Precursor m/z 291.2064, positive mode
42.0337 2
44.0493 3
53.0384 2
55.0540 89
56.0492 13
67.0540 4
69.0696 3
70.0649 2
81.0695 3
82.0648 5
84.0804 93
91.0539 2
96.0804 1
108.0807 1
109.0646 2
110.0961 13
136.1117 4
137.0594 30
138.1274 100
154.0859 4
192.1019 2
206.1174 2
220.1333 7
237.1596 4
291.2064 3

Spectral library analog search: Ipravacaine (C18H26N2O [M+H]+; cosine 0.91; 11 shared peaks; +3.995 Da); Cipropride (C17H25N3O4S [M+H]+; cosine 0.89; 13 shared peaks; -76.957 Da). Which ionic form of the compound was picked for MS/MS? [M+H]+. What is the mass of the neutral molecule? 290.1994. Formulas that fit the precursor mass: C17H26N2O2 (-1.0 ppm), C12H27ClN6 (+1.9 ppm), C10H26N8S (-3.4 ppm), C10H23FN8O (+4.3 ppm), C14H27FN2O3 (-5.0 ppm). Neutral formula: C17H26N2O2. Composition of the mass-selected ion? C17H27N2O2+. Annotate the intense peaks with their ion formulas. 220.1333 C13H18NO2+, 138.1274 C9H16N+, 137.0594 C8H9O2+, 110.0961 C7H12N+, 84.0804 C5H10N+, 82.0648 C5H8N+, 56.0492 C3H6N+, 55.0540 C4H7+. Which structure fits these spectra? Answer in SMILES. CC(C)c1ccoc1C(=O)NC1CCN(CC2CC2)CC1. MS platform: Orbitrap ID-X. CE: 45% (normalized).
